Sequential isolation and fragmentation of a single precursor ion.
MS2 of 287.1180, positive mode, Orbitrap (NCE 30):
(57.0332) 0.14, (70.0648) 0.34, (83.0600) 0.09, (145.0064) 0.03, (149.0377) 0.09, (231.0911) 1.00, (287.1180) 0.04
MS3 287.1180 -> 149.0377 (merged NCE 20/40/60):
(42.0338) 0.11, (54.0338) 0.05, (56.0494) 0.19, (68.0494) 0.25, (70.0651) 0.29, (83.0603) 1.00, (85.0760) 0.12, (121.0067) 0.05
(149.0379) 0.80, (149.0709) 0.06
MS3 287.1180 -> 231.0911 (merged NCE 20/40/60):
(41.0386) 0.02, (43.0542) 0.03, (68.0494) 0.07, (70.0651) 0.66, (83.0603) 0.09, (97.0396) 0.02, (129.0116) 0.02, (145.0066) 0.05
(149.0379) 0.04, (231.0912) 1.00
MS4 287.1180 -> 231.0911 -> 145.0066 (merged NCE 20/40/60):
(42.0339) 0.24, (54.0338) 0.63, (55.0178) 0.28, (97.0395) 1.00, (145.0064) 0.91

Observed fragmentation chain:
C11H19N4O3S+ -(C7H10N2O)-> C4H9N2O2S+
C11H19N4O3S+ -(C3H4O)-> C8H15N4O2S+ -(C4H10N2)-> C4H5N2O2S+
adduct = [M+H]+
formula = C11H18N4O3S
smiles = CCC(=O)N1CCC(NS(=O)(=O)c2ccnn2C)C1
